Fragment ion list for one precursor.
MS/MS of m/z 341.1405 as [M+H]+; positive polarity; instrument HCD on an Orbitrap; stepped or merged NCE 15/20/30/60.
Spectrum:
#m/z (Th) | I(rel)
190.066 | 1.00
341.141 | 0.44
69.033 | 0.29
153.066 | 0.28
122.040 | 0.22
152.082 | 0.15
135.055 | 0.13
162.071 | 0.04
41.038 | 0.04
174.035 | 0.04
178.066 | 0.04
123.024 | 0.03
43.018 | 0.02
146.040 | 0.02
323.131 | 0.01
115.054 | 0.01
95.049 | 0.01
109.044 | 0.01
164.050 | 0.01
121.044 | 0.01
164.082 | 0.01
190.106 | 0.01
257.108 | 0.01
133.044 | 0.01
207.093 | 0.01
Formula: C18H17FN4O2
Groups: amide; benzene ring; pyrazole; aryl fluoride
Smiles: O=C(NCCc1coc(-c2ccc(F)cc2)n1)c1n[nH]c2c1CCC2
